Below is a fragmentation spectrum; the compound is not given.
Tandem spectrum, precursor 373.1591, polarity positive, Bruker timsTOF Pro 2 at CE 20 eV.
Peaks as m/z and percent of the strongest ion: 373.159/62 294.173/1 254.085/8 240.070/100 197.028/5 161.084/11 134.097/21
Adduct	[M+H]+
Formula	C20H24N2O3S
Smiles	N1(C(=O)c2ccc(CS(C)(=O)=O)cc2)CCN(C)CC1c1ccccc1
